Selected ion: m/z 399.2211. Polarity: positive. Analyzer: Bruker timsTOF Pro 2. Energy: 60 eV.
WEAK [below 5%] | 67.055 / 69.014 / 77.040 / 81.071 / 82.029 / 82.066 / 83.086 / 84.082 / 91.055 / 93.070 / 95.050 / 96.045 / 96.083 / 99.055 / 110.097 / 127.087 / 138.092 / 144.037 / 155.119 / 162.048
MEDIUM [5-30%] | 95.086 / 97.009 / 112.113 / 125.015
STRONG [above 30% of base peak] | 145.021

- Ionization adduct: [M+H]+
- Assign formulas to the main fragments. 145.021 C5H3F2N2O+, 112.113 C7H14N+, 110.097 C7H12N+, 95.086 C7H11+, 67.055 C5H7+
- What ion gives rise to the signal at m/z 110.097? C7H12N+
- How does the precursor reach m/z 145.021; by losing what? C14H26N2O2
- Diagnostic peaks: 84.082 = tetrahydropyridinium (piperidine type)
- Formula: C19H28F2N4O3
- Substructures: amide; methoxy; piperidine; pyrazole
- Assigned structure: CCC1CN(C(=O)CC2(OC)CCC2)CCC1NC(=O)c1cc(C(F)F)[nH]n1
